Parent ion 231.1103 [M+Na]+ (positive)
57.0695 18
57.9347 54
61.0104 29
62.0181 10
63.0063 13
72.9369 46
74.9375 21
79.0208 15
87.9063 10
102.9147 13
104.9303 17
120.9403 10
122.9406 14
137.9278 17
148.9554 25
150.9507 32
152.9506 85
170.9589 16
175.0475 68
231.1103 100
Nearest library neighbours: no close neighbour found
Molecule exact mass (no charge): 208.1212
Formulas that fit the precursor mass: C11H16N2O2 (-0.5 ppm), C6H17ClN6 (+3.6 ppm)
State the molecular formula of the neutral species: C11H16N2O2
Precursor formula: C11H16N2NaO2+
Can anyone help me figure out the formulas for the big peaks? 175.0475 C7H8N2NaO2+, 57.0695 C4H9+
Anything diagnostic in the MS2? 57.0695 = butyl cation
Key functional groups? carboxylic acid, pyrazole
Structure, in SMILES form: CC(C)(C)n1nc(C(=O)O)cc1C1CC1
Instrument: Orbitrap ID-X, MSn scans merged into one pseudo-MS2
Which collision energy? NCE 20/30/40/60 merged
